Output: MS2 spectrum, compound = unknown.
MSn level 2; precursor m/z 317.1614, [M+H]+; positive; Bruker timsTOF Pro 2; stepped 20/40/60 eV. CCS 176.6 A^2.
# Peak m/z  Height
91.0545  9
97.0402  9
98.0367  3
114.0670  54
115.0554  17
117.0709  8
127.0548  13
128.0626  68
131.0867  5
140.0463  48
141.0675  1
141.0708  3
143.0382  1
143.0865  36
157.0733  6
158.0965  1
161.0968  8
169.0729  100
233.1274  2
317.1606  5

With [M+H]+ as the ion type, we get M = 317.1614 - 1.0073 = 316.1541.
Only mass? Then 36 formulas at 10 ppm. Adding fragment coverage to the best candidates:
C16H20N4O3 +1.8 ppm, 100%
C10H21N8O2P +5.1 ppm, 96%
C9H17FN10O2 +6.7 ppm, 99%
C14H19F3N4O +9.6 ppm, 96%
The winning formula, C16H20N4O3, shows a +1.8 ppm deviation and RDBE 9.
Candidate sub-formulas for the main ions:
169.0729 C6H9N4O2+, loss of C10H12O
143.0865 C11H11+, loss of C5H10N4O3
140.0463 C5H6N3O2+, loss of C11H15NO
128.0626 C10H8+, loss of C6H13N4O3
114.0670 C4H8N3O+, loss of C12H13NO2
We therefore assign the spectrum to C1(c2ccccc2)OCCC1CNC(=O)NCc1noc(C)n1, a compound of formula C16H20N4O3.
